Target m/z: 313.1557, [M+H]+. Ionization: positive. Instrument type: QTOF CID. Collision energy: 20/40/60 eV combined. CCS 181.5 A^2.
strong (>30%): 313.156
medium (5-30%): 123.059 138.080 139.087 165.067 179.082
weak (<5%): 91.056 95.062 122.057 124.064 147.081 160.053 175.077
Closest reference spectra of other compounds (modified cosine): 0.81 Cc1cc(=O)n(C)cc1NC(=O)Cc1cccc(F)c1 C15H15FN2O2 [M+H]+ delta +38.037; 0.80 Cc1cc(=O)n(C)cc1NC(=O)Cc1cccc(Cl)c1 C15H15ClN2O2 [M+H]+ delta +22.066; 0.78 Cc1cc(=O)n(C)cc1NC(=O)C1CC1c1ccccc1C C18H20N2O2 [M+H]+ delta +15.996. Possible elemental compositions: C18H20N2O3 (+3.3 ppm), C13H26FO5P (-5.7 ppm), C11H17FN8O2 (+8.2 ppm); 37 CHNOPSFCl formulas within 10 ppm. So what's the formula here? C18H20N2O3. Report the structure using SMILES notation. COc1ccccc1C1CC1C(=O)Nc1cn(C)c(=O)cc1C.
